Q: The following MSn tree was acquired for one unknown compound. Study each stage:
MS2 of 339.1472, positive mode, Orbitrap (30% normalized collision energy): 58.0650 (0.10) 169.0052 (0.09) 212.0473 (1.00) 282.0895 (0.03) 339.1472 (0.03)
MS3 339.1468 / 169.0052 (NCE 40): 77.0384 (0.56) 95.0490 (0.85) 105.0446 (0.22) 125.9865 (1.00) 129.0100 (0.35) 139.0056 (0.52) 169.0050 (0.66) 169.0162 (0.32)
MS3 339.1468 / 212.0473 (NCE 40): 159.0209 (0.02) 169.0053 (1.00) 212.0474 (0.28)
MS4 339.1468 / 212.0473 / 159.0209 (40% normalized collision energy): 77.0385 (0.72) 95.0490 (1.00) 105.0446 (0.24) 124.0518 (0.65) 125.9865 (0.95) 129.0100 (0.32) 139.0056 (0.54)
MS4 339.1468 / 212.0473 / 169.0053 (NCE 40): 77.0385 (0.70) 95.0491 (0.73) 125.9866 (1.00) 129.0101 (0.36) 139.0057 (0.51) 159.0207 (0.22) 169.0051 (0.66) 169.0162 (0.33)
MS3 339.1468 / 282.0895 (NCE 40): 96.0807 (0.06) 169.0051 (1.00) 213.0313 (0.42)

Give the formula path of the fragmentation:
C17H24ClN2O3+, minus C9H18N2O gives C8H6ClO2+
C17H24ClN2O3+, minus C7H13NO gives C10H11ClNO2+, minus C3H3N gives C7H8ClO2+
C17H24ClN2O3+, minus C7H13NO gives C10H11ClNO2+, minus C2H5N gives C8H6ClO2+
C17H24ClN2O3+, minus C3H7N gives C14H17ClNO3+
{"adduct": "[M+H]+", "formula": "C17H23ClN2O3", "smiles": "CCN1CCC2(CC1)OCCN2C(=O)c1ccc(OC)c(Cl)c1"}
